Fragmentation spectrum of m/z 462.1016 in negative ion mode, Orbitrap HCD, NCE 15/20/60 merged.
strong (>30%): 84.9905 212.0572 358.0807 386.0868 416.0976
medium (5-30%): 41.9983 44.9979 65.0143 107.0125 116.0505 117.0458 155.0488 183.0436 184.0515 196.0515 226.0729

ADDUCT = [M+HCOO]-
CANDIDATE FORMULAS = C17H19N7O2S2 (-1.8 ppm), C16H18ClF6N3O (-2.1 ppm), C15H28ClNO6S2 (-3.0 ppm), C19H14F3N5O3 (-3.5 ppm); 102 CHNOPSFCl formulas within 5 ppm
FORMULA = C19H14F3N5O3
FRAGMENTS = 416.0976 C19H13F3N5O3-, 212.0572 C10H6N5O-, 84.9905 CF3O-
DIAGNOSTIC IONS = 41.9983 = cyanate
SMILES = O=c1c2nnn(-c3ccccc3)c2ncn1CC(O)c1ccc(OC(F)(F)F)cc1
